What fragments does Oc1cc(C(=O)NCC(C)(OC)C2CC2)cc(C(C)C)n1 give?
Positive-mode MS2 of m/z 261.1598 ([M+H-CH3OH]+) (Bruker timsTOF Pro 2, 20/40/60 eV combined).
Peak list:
261.160 (32, C15H21N2O2+), 233.165 (2, C14H21N2O+), 191.082 (12, C10H11N2O2+), 164.072 (100, C9H10NO2+), 136.077 (17, C8H10NO+), 108.082 (6, C7H10N+), 93.071 (13, C7H9+), 91.054 (6), 81.071 (6, C6H9+), 79.055 (4, C6H7+), 77.039 (11, C6H5+)
Ion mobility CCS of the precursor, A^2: 168.7
